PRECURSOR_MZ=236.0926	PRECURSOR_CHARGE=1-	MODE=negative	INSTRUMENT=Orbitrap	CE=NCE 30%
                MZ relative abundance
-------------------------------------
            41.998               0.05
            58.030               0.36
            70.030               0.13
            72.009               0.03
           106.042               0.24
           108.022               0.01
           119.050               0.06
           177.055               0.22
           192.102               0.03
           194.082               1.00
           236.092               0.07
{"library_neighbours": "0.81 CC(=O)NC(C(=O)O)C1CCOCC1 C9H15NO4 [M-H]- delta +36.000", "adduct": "[M-H]-", "candidate_formulas": "C10H17F2NOS (-0.1 ppm), C12H15NO4 (-1.0 ppm), C7H16ClN5O2 (+2.6 ppm), C6H16N5O3P (+3.4 ppm), C13H16FNS (+4.8 ppm)", "formula": "C12H15NO4", "neutral_losses": "C2H2O (ketene) to 194.082", "class": "Amino acids, peptides, and analogues", "groups": "carboxylic acid, amide, methoxy, benzene ring", "name": "2-acetamido-3-(4-methoxyphenyl)propanoic Acid", "smiles": "COc1ccc(CC(NC(C)=O)C(=O)O)cc1"}
